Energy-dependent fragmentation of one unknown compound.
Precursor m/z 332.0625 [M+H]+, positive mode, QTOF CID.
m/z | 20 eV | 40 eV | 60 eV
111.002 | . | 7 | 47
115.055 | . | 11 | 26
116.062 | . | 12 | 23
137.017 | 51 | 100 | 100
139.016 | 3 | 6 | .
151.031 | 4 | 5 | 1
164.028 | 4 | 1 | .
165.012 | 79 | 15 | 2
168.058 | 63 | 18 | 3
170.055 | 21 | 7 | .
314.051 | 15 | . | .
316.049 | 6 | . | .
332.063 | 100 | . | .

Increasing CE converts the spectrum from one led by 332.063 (C16H15ClN3OS+) to one led by 137.017 (C6H5N2S+).
formula: C16H14ClN3OS
smiles: O=C(Cc1cn2ccsc2n1)NC1(c2cccc(Cl)c2)CC1
